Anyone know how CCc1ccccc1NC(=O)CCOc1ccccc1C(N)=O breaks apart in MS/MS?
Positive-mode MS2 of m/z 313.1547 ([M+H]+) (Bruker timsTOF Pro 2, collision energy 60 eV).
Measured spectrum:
HIGH, >30%: 77.038 / 94.065 / 103.054 / 120.081 / 121.029 / 130.065
MID, 5-30%: 79.054 / 91.054 / 93.033 / 93.057 / 93.070 / 105.070 / 106.065 / 117.057 / 118.065 / 119.073 / 122.097 / 143.073 / 147.044 / 148.076
